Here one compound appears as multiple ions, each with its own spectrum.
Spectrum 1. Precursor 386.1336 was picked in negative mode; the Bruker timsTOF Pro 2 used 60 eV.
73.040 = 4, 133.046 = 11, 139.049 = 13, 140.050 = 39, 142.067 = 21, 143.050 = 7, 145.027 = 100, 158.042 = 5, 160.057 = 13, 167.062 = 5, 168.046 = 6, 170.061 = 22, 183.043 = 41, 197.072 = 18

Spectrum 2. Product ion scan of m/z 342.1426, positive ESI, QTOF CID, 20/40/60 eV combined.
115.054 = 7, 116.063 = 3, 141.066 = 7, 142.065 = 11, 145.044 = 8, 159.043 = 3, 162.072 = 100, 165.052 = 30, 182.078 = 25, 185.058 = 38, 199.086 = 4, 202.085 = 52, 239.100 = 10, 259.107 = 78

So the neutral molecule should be 341.1354 from 386.1336 as [M+HCOO]-, 341.1353 from 342.1426 as [M+H]+.
Question: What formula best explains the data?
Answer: C16H18F3N3O2
Question: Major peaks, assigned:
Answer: from the [M+H]+ precursor, 259.107 C12H14F3N2O+, 202.085 C12H12NO2+, 185.058 C10H8F3+, 182.078 C10H10F2N+, 162.072 C10H9FN+
Question: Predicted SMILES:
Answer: C1C(NC(=O)CNC(=O)NC2CC2)C1c1ccccc1C(F)(F)F
